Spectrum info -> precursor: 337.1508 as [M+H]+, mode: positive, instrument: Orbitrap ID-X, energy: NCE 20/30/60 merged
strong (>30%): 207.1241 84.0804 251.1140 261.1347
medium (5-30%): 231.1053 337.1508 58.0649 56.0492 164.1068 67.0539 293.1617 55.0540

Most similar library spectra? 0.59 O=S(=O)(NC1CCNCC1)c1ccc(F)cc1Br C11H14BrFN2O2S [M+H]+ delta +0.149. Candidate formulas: C15H20N4O5 (+0.5 ppm), C17H30Cl2S (-3.0 ppm), C14H24O9 (+4.4 ppm), C14H25ClN2O5 (-5.0 ppm); 26 CHNOPSFCl formulas within 5 ppm. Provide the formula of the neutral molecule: C15H20N4O5. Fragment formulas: 251.1140 C11H15N4O3+, 207.1241 C10H15N4O+, 84.0804 C5H10N+. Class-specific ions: 84.0804 = tetrahydropyridinium (piperidine type). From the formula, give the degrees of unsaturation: 8. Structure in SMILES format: COCCC(=O)N1CCC(NC(=O)c2cnc(C(=O)O)cn2)CC1.
